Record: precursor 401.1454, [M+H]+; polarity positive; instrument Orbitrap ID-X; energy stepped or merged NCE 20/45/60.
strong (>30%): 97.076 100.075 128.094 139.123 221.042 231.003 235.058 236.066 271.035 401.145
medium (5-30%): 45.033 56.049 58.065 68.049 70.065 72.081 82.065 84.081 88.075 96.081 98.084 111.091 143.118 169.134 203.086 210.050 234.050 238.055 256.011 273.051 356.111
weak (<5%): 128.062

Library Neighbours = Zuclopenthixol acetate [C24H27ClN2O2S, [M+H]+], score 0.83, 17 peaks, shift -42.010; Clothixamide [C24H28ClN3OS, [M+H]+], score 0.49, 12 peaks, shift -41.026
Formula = C22H25ClN2OS
Precursor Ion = C22H26ClN2OS+
Name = Zuclopenthixol
Smiles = OCCN1CCN(CCC=C2c3ccccc3Sc3ccc(Cl)cc32)CC1
